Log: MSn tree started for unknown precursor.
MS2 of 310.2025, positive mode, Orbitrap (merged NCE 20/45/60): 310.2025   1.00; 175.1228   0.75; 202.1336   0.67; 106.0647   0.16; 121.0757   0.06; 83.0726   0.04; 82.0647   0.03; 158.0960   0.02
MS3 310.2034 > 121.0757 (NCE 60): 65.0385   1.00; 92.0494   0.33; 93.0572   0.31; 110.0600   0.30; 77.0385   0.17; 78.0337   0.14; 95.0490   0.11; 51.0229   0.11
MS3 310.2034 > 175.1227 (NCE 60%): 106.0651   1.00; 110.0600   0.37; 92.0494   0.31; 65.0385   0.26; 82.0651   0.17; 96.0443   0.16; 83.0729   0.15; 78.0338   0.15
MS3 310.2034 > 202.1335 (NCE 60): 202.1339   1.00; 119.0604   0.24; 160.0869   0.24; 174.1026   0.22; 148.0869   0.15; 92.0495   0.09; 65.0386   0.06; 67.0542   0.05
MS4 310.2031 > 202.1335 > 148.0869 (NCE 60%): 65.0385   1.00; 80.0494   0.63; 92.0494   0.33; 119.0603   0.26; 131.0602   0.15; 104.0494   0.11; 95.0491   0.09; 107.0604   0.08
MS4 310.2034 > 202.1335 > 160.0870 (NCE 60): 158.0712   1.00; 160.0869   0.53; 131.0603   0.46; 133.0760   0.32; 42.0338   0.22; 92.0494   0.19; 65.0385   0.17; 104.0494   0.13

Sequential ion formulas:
C18H24N5+ -(C11H15N3)-> C7H9N2+
C18H24N5+ -(C7H9N3)-> C11H15N2+
C18H24N5+ -(C6H8N2)-> C12H16N3+ -(C4H6)-> C8H10N3+
C18H24N5+ -(C6H8N2)-> C12H16N3+ -(C3H6)-> C9H10N3+
{"adduct": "[M+H]+", "formula": "C18H23N5", "smiles": "c1ccc(CN2CCCC(Nc3ncnc4c3CCC4)C2)nc1", "name": "N-{5H,6H,7H-CYCLOPENTA[D]PYRIMIDIN-4-YL}-1-[(PYRIDIN-2-YL)METHYL]PIPERIDIN-3-AMINE"}
